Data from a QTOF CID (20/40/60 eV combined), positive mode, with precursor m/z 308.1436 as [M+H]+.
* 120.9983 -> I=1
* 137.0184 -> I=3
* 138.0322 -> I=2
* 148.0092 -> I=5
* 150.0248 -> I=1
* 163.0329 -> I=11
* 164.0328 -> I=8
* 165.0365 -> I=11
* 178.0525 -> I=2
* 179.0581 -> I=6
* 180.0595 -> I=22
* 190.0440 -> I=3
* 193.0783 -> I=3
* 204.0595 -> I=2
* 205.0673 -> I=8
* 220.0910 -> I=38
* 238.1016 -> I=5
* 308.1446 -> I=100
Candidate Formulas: C12H22FN3O3S (-0.9 ppm), C15H21N3O2S (+2.9 ppm), C14H26ClNO2S (-3.1 ppm), C14H23ClFNO3 (+4.1 ppm), C12H22F5NS (-9.7 ppm); 31 CHNOPSFCl formulas within 10 ppm
Formula: C15H21N3O2S
Rdbe: 7
Smiles: CCc1cc2c(NC(C)COC3CCOC3)ncnc2s1
